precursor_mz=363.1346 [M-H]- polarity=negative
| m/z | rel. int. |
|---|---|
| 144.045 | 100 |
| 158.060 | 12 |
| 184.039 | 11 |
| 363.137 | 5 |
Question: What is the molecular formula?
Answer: C21H20N2O4
Question: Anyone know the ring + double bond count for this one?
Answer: 13
Question: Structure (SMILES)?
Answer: CCN(Cc1ccc2c(c1)OCO2)C(=O)Cn1ccc(=O)c2ccccc21
Question: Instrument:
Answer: Bruker timsTOF Pro 2
Question: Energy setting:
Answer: 20/40/60 eV combined
Question: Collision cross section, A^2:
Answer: 191.7
